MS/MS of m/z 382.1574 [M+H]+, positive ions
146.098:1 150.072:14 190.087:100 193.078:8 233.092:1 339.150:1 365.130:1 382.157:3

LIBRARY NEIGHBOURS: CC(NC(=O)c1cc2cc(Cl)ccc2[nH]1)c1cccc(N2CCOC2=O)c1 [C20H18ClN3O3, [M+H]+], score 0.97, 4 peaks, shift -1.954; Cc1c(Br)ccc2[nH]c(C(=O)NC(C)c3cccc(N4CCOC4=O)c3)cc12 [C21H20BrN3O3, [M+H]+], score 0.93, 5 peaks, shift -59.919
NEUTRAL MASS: 381.1489
FORMULA: C21H20FN3O3
SMILES: Cc1c(F)ccc2[nH]c(C(=O)NC(C)c3cccc(N4CCOC4=O)c3)cc12
INSTRUMENT: Bruker timsTOF Pro 2
COLLISION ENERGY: 20 eV
CCS: 190.8
